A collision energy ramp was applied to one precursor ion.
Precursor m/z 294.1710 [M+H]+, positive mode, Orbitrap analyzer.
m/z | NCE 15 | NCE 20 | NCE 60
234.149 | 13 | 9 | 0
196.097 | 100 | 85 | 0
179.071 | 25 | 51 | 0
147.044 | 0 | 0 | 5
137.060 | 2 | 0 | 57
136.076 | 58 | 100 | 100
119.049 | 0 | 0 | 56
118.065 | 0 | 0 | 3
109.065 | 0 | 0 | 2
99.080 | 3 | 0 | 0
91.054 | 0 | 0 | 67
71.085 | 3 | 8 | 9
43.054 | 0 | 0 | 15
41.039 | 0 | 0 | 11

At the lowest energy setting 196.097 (C10H14NO3+) is the base peak; at the highest, 136.076 (C8H10NO+) is.
Question: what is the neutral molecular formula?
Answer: C16H23NO4
Question: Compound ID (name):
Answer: Defensamide
Question: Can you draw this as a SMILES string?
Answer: CCCCCC(=O)NC(Cc1ccc(O)cc1)C(=O)OC
